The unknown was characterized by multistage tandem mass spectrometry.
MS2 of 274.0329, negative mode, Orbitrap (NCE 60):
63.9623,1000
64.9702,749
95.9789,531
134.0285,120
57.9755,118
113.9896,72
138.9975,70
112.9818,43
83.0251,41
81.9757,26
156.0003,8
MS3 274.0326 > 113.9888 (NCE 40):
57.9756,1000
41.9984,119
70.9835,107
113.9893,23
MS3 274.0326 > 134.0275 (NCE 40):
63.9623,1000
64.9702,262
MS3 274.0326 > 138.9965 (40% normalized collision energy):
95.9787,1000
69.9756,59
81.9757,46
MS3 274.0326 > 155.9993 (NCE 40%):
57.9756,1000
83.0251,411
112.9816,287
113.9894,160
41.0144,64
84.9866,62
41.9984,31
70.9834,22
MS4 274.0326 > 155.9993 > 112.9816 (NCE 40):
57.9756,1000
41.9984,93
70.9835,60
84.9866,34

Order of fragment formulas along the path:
C9H12N3O3S2- -(C5H4N2OS)-> C4H8NO2S-
C9H12N3O3S2- -(C4H9NO2S)-> C5H3N2OS-
1. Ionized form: [M-H]-
2. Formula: C9H13N3O3S2
3. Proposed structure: CC(=O)Nc1ncc(S(=O)(=O)NCC2CC2)s1
